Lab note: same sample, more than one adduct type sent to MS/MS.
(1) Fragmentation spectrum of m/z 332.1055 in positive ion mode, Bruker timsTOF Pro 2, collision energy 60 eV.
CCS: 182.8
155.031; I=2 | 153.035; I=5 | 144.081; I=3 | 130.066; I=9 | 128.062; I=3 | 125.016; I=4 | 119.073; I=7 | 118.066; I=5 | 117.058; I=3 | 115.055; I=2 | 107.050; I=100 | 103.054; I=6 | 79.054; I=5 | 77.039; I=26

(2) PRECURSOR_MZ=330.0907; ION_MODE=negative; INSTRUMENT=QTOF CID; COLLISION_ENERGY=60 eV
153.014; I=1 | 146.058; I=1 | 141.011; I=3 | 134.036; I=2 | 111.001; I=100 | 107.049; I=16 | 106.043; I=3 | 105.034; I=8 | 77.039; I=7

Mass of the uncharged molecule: 331.0982 from 332.1055 as [M+H]+; 331.0980 from 330.0907 as [M-H]-.
1. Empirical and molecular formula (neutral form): C18H18ClNO3
2. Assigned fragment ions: from the [M+H]+ precursor, 130.066 C9H8N+; 119.073 C8H9N+; 107.050 C7H7O+; 103.054 C8H7+; 77.039 C6H5+
3. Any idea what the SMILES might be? O=C(Cc1ccc(O)cc1)N1CCOC(c2ccc(Cl)cc2)C1
